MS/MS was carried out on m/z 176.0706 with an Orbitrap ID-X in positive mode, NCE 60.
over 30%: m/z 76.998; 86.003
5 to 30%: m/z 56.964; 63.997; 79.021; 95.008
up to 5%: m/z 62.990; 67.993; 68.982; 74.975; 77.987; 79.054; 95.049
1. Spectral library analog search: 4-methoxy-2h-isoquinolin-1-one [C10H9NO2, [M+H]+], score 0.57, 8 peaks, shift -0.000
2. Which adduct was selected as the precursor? [M+H-H2O]+
3. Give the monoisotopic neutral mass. 193.0739
4. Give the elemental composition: C10H11NO3
